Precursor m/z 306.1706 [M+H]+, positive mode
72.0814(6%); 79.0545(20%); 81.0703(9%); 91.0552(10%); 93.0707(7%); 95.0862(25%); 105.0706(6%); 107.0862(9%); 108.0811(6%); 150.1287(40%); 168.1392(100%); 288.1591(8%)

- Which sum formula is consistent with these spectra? C17H23NO4
- Anyone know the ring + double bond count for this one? 7
- Which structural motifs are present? carboxylic acid, alcohol, tertiary amine, benzene ring, pyrrolidine
- Propose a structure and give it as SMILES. O=C(O)c1ccccc1OCCN1CC2CCC(O)CC2C1
- Any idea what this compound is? rac-2-{2-[(3aR,5R,7aS)-5-hydroxy-octahydro-1H-isoindol-2-yl]ethoxy}benzoic acid
- Which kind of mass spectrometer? Bruker timsTOF Pro 2
- Which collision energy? 40 eV
- Collision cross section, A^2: 169.2
